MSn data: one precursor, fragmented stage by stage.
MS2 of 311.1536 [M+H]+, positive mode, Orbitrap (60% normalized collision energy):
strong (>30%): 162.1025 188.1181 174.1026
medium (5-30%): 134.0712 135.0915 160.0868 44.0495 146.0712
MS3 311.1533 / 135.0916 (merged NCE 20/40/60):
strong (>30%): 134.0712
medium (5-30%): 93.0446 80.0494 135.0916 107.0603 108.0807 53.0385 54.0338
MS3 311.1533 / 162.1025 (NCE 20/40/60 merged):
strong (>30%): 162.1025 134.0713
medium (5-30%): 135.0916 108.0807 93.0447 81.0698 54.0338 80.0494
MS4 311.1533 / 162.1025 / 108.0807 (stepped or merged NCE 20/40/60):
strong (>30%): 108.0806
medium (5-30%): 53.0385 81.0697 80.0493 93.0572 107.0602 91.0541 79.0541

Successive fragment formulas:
C14H23N4O2S+, minus C6H12N2O2S gives C8H11N2+
C14H23N4O2S+, minus C5H11NO2S gives C9H12N3+, minus C2H2N2 gives C7H10N+
formula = C14H22N4O2S
smiles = CN(CC1CN(c2ncnc3c2CCCC3)C1)S(C)(=O)=O
